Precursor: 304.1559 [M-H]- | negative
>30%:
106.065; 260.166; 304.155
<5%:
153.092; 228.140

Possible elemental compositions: C17H23NO4 (+1.5 ppm), C10H20F5N5 (-2.3 ppm), C15H28FNS2 (-5.1 ppm), C18H24FNS (+6.0 ppm); 18 CHNOPSFCl formulas within 10 ppm
Candidate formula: C17H23NO4
What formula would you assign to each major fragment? 260.166 C16H22NO2-, 106.065 C7H8N-
Neutral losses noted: CO2 (carbon dioxide) to 260.166
Annotated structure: COC1CCCC(CC(=O)Nc2ccc(C(=O)O)c(C)c2)C1
MS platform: Bruker timsTOF Pro 2
CE: stepped 20/40/60 eV
CCS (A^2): 191.0
